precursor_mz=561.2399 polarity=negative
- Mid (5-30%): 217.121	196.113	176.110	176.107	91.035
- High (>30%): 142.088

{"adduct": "[2M-H]-", "neutral_mass": "281.1239", "formula": "C12H18F3NO3", "fragments": "176.107 C11H14NO-; 142.088 C7H12NO2-; 91.035 C4H5F2-", "rdbe": "3", "smiles": "CC(CC(=O)N1CCCCC1CC(=O)O)C(F)(F)F", "instrument": "Bruker timsTOF Pro 2", "collision_energy": "60 eV", "ccs": "227.8"}
